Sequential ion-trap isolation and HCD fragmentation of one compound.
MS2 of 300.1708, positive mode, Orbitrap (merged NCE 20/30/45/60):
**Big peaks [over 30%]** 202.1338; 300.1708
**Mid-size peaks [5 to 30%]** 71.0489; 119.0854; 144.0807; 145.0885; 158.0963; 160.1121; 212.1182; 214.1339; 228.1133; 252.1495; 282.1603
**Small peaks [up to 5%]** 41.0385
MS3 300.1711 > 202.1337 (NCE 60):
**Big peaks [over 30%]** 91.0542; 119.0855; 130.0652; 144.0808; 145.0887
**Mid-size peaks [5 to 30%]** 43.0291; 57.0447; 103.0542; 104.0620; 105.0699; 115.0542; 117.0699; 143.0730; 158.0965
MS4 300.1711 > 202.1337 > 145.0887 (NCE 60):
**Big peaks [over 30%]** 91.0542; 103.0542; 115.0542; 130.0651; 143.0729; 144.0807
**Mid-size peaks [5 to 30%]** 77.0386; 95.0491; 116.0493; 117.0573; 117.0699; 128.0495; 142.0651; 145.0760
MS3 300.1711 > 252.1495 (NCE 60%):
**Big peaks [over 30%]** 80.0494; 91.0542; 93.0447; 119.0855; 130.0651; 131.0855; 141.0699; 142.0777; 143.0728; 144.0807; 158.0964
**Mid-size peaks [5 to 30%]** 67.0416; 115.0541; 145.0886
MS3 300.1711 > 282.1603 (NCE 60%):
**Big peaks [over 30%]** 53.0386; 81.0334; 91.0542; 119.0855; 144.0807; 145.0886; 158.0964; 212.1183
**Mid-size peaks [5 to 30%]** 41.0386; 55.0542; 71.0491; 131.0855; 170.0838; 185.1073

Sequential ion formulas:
C17H22N3O2+ -(C5H6O2)-> C12H16N3+
C17H22N3O2+ -(CH4O2)-> C16H18N3+
C17H22N3O2+ -(H2O)-> C17H20N3O+
Note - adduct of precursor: [M+H]+. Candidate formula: C17H21N3O2. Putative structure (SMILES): Cc1cc(C)c(-c2cc(NC(=O)C3CCOC3)n[nH]2)cc1C. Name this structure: N-[3-(2,4,5-trimethylphenyl)-1H-pyrazol-5-yl]oxolane-3-carboxamide.
